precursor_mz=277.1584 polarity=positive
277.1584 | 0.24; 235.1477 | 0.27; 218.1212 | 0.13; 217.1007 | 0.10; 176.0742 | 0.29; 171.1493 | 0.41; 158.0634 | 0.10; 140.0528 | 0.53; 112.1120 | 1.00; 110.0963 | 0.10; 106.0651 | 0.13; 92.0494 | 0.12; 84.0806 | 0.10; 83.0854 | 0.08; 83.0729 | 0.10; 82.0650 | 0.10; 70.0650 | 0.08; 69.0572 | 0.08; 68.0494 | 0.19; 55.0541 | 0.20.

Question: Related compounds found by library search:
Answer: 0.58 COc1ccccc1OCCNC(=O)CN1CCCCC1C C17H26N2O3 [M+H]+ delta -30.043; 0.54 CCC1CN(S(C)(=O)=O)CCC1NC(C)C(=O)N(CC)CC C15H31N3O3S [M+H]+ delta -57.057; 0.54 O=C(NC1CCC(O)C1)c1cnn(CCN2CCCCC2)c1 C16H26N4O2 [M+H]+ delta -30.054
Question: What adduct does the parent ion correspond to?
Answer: [M+H]+
Question: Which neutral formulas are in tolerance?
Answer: C12H21F5O (-0.5 ppm), C12H24N2O3S (+1.3 ppm), C12H22ClFN4 (-2.1 ppm), C13H17FN6 (+4.5 ppm); 8 CHNOPSFCl formulas within 5 ppm
Question: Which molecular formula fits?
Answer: C12H24N2O3S
Question: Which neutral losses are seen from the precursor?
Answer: C2H2O (ketene) to 235.1477
Question: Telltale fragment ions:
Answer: 84.0806 = tetrahydropyridinium (piperidine type)
Question: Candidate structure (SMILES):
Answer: CCC1CN(S(=O)(=O)C(C)C)CCC1NC(C)=O
Question: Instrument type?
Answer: Orbitrap ID-X, MSn scans merged into one pseudo-MS2
Question: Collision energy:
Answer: merged NCE 20/30/40/60
